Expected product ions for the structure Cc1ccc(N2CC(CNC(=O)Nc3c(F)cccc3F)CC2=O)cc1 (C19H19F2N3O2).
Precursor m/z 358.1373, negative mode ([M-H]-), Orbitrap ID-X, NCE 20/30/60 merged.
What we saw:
mz: 44.998, 88.019, 128.031, 145.076, 146.080, 151.031, 338.131, 358.137
rel_int: 3, 3, 100, 17, 16, 3, 5, 8
ann: -, C6H2N-, C6H4F2N-, -, -, -, C19H17FN3O2-, C19H18F2N3O2-
